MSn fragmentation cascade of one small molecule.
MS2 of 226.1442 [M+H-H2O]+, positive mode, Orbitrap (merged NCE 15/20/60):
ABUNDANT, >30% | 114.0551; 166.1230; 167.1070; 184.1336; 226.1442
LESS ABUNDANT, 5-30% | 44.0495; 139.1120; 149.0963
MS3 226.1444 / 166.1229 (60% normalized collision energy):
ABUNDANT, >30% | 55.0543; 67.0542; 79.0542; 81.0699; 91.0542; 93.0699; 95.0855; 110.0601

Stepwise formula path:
C12H20NO3+, minus C2H4O2 gives C10H16NO+
1. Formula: C12H21NO4
2. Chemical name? 8-acetamido-2-methyl-7-oxononanoic acid
3. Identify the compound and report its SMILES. C(CCC(=O)C(C)NC(C)=O)CC(C)C(=O)O
